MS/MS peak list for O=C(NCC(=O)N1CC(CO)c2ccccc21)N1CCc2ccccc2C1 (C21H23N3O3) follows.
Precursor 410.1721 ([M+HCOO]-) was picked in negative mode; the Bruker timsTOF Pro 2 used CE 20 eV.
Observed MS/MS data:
<peaks>
100.0049   4
201.0666   7 (C11H9N2O2-)
215.0827   32 (C12H11N2O2-)
233.0933   36 (C12H13N2O3-)
334.1570   81 (C20H20N3O2-)
346.1592   2 (C21H20N3O2-)
364.1679   100 (C21H22N3O3-)
</peaks>
